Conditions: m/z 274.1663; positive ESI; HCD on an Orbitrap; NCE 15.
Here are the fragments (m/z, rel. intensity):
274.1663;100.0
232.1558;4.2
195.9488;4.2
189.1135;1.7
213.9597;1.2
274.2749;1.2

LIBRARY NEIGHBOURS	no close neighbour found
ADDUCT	[M+H]+
NEUTRAL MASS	273.1590
CANDIDATE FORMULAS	C14H19N5O (+0.2 ppm), C6H21ClFN9 (-0.8 ppm), C14H27NS2 (+1.9 ppm), C9H19F4N5 (+5.0 ppm); 5 CHNOPSFCl formulas within 5 ppm
FORMULA	C14H19N5O
GROUPS	amide; piperazine; pyrimidine
SMILES	CC(=O)N1CCN(c2ncnc3[nH]c(C)c(C)c23)CC1
